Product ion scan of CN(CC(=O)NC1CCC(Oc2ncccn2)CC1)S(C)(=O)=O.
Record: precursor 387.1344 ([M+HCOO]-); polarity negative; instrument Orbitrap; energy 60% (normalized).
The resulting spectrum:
44.998:100 63.962:2 78.985:6 95.024:60
